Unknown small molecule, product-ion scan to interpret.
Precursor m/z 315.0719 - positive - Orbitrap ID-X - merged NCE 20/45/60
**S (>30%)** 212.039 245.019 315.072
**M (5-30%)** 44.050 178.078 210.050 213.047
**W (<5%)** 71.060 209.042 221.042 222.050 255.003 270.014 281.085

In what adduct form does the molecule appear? [M+H]+
Empirical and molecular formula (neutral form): C17H15ClN2S
Deduced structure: Clc1ccc2c(c1)C(C1=NCCN1)c1ccccc1CS2
What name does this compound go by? 2-(2-chloro-6,11-dihydrodibenzo[b,e]thiepin-11-yl)-4,5-dihydro-1H-imidazole
